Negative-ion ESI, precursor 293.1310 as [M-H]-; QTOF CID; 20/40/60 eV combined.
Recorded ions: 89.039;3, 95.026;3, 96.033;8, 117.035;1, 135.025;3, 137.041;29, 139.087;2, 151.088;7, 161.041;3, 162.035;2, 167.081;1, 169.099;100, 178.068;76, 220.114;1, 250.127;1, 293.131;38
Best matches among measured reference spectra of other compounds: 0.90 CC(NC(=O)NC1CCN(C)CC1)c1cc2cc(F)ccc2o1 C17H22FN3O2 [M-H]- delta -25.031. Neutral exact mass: 294.1380. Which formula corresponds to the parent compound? C15H19FN2O3. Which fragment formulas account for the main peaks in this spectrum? 178.068 C10H9FNO-, 161.041 C10H6FO-, 137.041 C8H6FO-, 96.033 C4H4N2O-. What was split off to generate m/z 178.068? C5H9NO2. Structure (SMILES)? CCC(CO)NC(=O)NC(C)c1cc2cccc(F)c2o1.
